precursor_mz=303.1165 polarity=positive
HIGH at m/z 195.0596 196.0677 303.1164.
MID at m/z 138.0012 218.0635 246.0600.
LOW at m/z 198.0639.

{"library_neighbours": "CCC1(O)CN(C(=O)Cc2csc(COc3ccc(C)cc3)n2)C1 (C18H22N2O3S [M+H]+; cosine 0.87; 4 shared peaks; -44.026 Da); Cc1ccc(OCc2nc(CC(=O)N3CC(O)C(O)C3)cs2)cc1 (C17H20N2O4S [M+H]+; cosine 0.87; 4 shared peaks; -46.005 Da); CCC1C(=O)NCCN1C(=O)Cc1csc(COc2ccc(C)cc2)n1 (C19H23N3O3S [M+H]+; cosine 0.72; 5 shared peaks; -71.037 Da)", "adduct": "[M+H-H2O]+", "neutral_mass": "320.1195", "formula": "C16H20N2O3S", "precursor_ion": "C16H19N2O2S+", "smiles": "Cc1ccc(OCc2nc(CC(=O)NCC(C)O)cs2)cc1", "instrument": "Bruker timsTOF Pro 2", "collision_energy": "20 eV", "ccs": "165.4"}
